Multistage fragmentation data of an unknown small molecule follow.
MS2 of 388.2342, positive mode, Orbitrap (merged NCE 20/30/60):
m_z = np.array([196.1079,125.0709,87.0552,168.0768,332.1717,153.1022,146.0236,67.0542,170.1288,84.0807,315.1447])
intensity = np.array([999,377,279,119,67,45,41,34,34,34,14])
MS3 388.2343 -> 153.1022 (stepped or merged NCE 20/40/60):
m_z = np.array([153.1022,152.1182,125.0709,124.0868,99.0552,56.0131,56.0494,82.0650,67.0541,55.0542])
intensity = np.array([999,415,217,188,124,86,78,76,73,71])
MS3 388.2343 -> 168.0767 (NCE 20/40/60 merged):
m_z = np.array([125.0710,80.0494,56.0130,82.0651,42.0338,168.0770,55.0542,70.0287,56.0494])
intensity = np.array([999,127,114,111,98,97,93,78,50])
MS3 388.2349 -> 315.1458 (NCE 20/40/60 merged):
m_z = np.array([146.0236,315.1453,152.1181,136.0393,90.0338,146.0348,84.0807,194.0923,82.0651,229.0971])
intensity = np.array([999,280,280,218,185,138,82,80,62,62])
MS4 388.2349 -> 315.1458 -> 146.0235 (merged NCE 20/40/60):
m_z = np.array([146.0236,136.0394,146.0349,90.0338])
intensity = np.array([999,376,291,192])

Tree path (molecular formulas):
C20H30N5O3+ -(C12H17N3O2)-> C8H13N2O+
C20H30N5O3+ -(C13H20N2O)-> C7H10N3O2+
C20H30N5O3+ -(C4H11N)-> C16H19N4O3+ -(C8H15N3O)-> C8H4NO2+
Q: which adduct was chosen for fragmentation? [M+H]+. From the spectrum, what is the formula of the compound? C20H29N5O3. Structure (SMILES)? CC(C)(C)NC(=O)c1cccc(NC(=O)N2CCC(N3CCNC3=O)CC2)c1.
